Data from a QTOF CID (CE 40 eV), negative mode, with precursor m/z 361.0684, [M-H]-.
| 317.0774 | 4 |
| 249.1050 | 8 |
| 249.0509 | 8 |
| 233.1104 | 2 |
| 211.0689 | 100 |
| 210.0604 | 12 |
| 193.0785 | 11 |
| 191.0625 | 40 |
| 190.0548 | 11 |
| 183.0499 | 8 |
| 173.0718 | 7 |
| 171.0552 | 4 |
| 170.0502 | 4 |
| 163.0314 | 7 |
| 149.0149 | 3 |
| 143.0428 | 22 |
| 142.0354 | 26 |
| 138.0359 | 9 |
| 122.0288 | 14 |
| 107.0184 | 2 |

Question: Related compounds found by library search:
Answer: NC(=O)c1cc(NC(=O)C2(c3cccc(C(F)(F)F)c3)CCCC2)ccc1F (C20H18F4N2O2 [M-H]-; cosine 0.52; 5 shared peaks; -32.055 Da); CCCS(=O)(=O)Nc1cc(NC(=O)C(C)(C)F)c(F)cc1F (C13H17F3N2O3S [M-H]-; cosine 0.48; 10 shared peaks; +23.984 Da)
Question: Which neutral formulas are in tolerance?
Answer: C14H16F2N2O5S (+2.4 ppm), C15H15FN6S2 (-7.4 ppm), C13H18N2O8S (-7.5 ppm), C14H13F3N2O6 (+8.6 ppm); 138 CHNOPSFCl formulas within 10 ppm
Question: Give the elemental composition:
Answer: C14H16F2N2O5S
Question: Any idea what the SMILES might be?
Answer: CCCS(=O)(=O)Nc1cc(NC(=O)C2(C(=O)O)CC2)c(F)cc1F
